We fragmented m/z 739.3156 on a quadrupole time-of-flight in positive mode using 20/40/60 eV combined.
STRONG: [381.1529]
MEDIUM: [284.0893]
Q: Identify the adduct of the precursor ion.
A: [2M+Na]+
Q: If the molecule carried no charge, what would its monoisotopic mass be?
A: 358.1641
Q: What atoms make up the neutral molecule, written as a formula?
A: C18H22N4O4
Q: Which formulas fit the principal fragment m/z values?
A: 381.1529 C18H22N4NaO4+; 284.0893 C14H15NNaO4+
Q: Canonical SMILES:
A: Cn1cnnc1CC1(O)CCCN(C(=O)c2ccc3c(c2)OCCO3)C1
